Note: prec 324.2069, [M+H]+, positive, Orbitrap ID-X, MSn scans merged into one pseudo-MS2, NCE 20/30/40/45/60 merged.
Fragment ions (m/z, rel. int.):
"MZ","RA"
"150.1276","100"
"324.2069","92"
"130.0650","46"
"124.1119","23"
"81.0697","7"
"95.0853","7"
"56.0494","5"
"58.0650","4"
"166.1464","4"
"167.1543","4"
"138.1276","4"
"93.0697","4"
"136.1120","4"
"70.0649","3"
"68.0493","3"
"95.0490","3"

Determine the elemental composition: C20H25N3O. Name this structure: 2-(1H-indol-3-yl)-1-(3-{octahydrocyclopenta[c]pyrrol-2-yl}azetidin-1-yl)ethan-1-one. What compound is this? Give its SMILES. O=C(Cc1c[nH]c2ccccc12)N1CC(N2CC3CCCC3C2)C1.
